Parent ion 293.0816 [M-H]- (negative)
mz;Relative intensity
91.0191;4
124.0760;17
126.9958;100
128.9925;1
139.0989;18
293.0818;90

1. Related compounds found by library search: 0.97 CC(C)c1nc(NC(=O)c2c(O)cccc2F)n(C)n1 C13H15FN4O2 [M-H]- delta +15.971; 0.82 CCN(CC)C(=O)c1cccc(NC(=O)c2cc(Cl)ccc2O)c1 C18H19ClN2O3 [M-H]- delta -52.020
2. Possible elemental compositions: C10H15F5O4 (-0.6 ppm), C13H15ClN4O2 (+1.8 ppm), C10H18F4O3S (-8.2 ppm); 48 CHNOPSFCl formulas within 10 ppm
3. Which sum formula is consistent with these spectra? C13H15ClN4O2
4. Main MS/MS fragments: 139.0989 C6H11N4-, 126.9958 C6H4ClO-, 91.0191 C6H3O-
5. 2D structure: CC(C)c1nc(NC(=O)c2c(O)cccc2Cl)n(C)n1
6. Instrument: Bruker timsTOF Pro 2
7. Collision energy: 20/40/60 eV combined
8. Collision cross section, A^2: 170.2
